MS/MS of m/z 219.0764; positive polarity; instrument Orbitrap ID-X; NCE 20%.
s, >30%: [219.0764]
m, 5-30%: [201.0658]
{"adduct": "[M+H]+", "neutral_mass": "218.0691", "precursor_ion": "C11H11N2O3+", "fragments": "201.0658 C11H9N2O2+", "formula": "C11H10N2O3", "smiles": "COc1ccc(-n2ccc(C(=O)O)n2)cc1", "name": "1-(4-methoxyphenyl)-1H-pyrazole-3-carboxylic acid"}
